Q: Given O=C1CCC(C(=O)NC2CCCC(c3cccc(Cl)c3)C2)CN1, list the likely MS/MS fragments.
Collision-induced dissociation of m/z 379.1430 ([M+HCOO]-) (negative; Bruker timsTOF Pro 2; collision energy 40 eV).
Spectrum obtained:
**STRONG [above 30% of base peak]** 333.1382 [C18H22ClN2O2-]
**MEDIUM [5-30%]** 262.1001 [C15H17ClNO-]	141.0672 [C6H9N2O2-]	112.0398 [C5H6NO2-]
**WEAK [below 5%]** 304.1135 [C17H19ClNO2-]	290.1320 [C17H21ClNO-]	70.0303 [C3H4NO-]
CCS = 194.8
